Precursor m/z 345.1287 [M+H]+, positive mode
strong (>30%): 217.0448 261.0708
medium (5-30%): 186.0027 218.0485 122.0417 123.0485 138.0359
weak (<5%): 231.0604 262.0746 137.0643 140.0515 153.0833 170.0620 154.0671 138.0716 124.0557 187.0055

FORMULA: C15H21FN2O4S
FRAGMENTS: 261.0708 C10H14FN2O3S+, 231.0604 C9H12FN2O2S+, 217.0448 C8H10FN2O2S+, 186.0027 C7H5FNO2S+, 122.0417 C7H5FN+
SMILES: CNS(=O)(=O)c1ccc(N2CCOC3(CCCOC3)C2)c(F)c1
INSTRUMENT: Bruker timsTOF Pro 2
COLLISION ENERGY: 40 eV
CCS: 180.6
